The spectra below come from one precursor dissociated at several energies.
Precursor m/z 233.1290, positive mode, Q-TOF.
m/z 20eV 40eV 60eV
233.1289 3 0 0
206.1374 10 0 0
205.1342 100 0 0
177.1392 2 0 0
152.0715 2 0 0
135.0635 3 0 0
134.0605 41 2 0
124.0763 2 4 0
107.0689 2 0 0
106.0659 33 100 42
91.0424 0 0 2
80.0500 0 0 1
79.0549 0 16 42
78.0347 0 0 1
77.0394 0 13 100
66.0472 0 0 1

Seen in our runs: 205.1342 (C12H17N2O+) tops the low-energy scan, 77.0394 (C6H5+) tops the high-energy scan.
Adduct	[M+H-NH3]+
Fragments	205.1342 C12H17N2O+, 134.0605 C8H8NO+, 106.0659 C7H8N+, 77.0394 C6H5+
Formula	C13H19N3O2
Smiles	Cc1cnc(C(=O)N(C)C(C)(C)C(N)=O)c(C)c1
